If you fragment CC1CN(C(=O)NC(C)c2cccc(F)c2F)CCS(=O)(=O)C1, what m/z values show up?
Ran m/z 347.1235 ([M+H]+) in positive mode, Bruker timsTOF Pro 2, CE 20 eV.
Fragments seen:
141.0512 / 0.068 <C8H7F2+>
164.0748 / 1.000 <C6H14NO2S+>
190.0536 / 0.062 <C7H12NO3S+>
207.0802 / 0.089
